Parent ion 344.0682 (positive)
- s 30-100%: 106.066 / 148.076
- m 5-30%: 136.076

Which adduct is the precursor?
[M+H]+
What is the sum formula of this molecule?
C14H12F3N3O2S
Give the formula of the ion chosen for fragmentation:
C14H13F3N3O2S+
Equivalents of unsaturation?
9
Top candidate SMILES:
CC(=O)Nc1ccc(CNC(=O)c2scnc2C(F)(F)F)cc1
Which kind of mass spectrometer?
Bruker timsTOF Pro 2
Energy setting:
20 eV
Collision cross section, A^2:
175.5
